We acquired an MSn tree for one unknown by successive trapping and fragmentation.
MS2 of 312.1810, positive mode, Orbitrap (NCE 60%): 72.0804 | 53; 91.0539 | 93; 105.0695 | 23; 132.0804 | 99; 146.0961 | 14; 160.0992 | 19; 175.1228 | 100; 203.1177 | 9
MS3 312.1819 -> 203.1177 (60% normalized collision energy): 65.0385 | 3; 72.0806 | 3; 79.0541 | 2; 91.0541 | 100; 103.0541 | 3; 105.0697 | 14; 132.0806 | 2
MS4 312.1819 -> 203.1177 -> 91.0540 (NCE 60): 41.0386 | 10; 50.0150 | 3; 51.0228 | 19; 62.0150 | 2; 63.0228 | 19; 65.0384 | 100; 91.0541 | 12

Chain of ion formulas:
C17H22N5O+ -(C5H7N3)-> C12H15N2O+ -(C5H8N2O)-> C7H7+
1. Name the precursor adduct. [M+H]+
2. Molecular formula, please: C17H21N5O
3. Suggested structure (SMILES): O=C1CN(Cc2nnc3n2CCC3)CCN1Cc1ccccc1
